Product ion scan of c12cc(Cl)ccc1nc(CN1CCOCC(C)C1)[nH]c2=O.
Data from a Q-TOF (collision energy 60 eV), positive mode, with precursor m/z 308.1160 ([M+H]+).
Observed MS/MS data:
70.0652 = 233 C4H8N+ | 71.0732 = 350 C4H9N+ | 72.0811 = 1000 C4H10N+ | 82.0649 = 84 C5H8N+
84.0808 = 80 C5H10N+ | 86.0600 = 201 C4H8NO+ | 98.0961 = 209 C6H12N+ | 99.0681 = 177 C5H9NO+
128.1073 = 827 C7H14NO+ | 163.0063 = 131 C8H4ClN2+ | 163.9897 = 82 C8H3ClNO+ | 166.0060 = 107
